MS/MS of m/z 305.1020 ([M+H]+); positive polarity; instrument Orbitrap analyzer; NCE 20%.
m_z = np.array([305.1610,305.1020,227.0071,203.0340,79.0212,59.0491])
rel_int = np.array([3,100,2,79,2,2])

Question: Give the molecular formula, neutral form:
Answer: C16H16O6
Question: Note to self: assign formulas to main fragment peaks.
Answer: 203.0340 C11H7O4+
Question: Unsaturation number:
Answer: 9
Question: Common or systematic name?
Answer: Oxypeucedanin
Question: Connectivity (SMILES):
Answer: CC(C)(O)C(O)COc1c2ccoc2cc2oc(=O)ccc12
Question: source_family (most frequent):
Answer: Apiaceae
